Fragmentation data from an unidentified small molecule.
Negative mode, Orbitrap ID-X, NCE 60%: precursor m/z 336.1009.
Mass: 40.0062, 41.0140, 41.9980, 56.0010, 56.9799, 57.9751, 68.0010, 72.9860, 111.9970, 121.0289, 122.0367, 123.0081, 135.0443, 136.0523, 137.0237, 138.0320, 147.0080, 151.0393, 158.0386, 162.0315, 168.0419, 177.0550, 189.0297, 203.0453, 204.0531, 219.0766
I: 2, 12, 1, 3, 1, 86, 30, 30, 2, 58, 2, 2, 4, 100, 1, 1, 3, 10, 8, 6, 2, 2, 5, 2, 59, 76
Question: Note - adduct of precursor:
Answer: [M-H]-
Question: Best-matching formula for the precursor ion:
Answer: C15H18N3O4S-
Question: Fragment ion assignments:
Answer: 158.0386 C5H8N3OS-, 135.0443 C8H7O2-, 121.0289 C7H5O2-
Question: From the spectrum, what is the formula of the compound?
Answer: C15H19N3O4S
Question: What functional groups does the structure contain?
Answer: amide; methoxy; benzene ring
Question: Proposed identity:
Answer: 2-(3,4-dimethoxyphenyl)-N-[5-(ethoxymethyl)-1,3,4-thiadiazol-2-yl]acetamide
Question: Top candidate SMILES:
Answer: CCOCc1nnc(NC(=O)Cc2ccc(OC)c(OC)c2)s1
